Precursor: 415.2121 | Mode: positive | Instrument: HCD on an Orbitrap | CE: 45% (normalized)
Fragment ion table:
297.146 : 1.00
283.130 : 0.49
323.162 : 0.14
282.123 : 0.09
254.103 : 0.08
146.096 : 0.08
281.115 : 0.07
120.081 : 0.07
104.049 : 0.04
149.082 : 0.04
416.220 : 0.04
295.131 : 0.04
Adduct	[M]+
Formula	C23H25N7O
Groups	methoxy, aniline nitrogen, benzene ring, piperazine, pyrazole, pyrimidine
Smiles	COc1ccc(Nc2nc(N3CCN(c4ccccc4)CC3)c3cnn(C)c3n2)cc1
